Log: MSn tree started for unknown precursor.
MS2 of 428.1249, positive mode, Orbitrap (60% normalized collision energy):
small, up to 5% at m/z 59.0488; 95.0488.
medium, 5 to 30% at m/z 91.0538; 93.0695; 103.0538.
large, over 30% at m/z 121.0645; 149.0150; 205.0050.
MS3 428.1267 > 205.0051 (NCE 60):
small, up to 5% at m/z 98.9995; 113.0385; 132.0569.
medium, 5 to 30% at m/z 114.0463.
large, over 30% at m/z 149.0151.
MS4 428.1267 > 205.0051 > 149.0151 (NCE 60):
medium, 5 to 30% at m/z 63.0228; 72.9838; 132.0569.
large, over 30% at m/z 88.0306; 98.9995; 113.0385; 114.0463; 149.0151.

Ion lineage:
C23H23ClNO5+ -(C12H17NO3)-> C11H6ClO2+ -(C2O2)-> C9H6Cl+
adduct	[M+H]+
formula	C23H22ClNO5
name	2-[4-(2-{[5-(4-chlorophenyl)-2-furoyl]amino}ethyl)phenoxy]-2-methylpropanoic acid
smiles	CC(C)(Oc1ccc(CCNC(=O)c2ccc(-c3ccc(Cl)cc3)o2)cc1)C(=O)O
